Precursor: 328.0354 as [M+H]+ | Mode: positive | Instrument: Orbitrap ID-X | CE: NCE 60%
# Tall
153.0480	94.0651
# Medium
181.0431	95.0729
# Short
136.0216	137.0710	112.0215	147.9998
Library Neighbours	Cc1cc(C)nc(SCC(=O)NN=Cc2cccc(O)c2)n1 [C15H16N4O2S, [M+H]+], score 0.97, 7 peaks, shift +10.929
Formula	C11H13N5OS3
Fragments	181.0431 C8H9N2OS+, 153.0480 C7H9N2S+
Groups	amide; thioether; pyrimidine
Smiles	CSc1nnc(NC(=O)CSc2nc(C)cc(C)n2)s1
